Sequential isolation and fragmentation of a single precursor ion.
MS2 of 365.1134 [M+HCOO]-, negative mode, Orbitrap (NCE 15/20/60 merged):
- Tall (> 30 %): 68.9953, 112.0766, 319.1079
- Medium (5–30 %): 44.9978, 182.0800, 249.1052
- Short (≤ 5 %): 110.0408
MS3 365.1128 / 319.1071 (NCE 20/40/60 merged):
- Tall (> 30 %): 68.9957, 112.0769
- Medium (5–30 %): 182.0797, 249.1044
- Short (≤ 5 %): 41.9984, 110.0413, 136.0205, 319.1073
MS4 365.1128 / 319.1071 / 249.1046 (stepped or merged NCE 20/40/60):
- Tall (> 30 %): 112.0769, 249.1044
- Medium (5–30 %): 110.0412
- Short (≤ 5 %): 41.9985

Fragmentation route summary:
C15H17F4N2O4-, minus CH2O2 gives C14H15F4N2O2-, minus CHF3 gives C13H14FN2O2-
Molecular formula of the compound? C14H16F4N2O2. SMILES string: O=C(Nc1cccc(F)c1)N1CCC(C(O)C(F)(F)F)CC1.
